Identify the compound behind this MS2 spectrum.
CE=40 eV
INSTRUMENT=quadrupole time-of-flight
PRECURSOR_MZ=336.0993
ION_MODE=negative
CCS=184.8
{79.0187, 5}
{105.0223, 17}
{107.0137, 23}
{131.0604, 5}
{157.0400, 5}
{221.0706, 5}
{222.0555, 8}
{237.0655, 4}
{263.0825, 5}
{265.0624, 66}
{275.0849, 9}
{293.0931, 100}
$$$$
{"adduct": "[M-H]-", "formula": "C18H15N3O4", "groups": "amide, benzene ring", "smiles": "Cc1cc(-c2nnco2)ccc1NC(=O)c1ccc2c(c1)OCCO2", "name": "N-[2-methyl-4-(1,3,4-oxadiazol-2-yl)phenyl]-2,3-dihydro-1,4-benzodioxine-6-carboxamide"}
